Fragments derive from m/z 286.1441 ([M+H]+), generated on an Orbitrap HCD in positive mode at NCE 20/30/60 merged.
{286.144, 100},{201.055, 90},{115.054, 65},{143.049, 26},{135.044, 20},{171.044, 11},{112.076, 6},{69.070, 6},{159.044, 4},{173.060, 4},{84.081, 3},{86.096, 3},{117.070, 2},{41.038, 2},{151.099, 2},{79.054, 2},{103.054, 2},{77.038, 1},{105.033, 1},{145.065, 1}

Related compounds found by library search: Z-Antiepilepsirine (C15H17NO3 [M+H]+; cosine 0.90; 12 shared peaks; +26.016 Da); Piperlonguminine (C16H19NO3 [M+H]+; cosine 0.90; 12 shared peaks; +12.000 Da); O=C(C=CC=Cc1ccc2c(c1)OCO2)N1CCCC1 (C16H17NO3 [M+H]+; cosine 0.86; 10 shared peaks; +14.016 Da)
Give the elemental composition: C17H19NO3
Annotated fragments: 201.055 C12H9O3+, 143.049 C10H7O+, 115.054 C9H7+
Which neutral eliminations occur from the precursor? C5H11N (piperidine) to 201.055
Diagnostic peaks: 84.081 = tetrahydropyridinium (piperidine type)
Which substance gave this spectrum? piperine
Can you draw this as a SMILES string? O=C(C=CC=Cc1ccc2c(c1)OCO2)N1CCCCC1
Natural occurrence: Piper nigrum, Piper longum, among others
